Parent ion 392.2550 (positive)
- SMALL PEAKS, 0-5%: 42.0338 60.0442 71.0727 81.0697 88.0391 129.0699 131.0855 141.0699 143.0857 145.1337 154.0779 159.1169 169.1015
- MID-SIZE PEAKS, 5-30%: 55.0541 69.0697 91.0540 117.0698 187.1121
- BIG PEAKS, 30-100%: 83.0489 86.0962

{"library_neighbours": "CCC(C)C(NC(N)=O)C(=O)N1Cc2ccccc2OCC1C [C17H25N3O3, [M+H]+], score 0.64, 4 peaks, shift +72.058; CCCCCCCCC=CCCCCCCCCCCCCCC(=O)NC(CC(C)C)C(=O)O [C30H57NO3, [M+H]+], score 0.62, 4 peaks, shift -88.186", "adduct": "[M+H]+", "formula": "C21H33N3O4", "diagnostic_ions": "91.0540 = benzyl/tropylium", "class": "Organic acids and derivatives > Peptidomimetics > Hybrid peptides", "smiles": "CNC(=O)C(NC(=O)C(CCCc1ccccc1)C(C)N(O)C=O)C(C)(C)C", "instrument": "Orbitrap ID-X", "collision_energy": "60% (normalized)"}
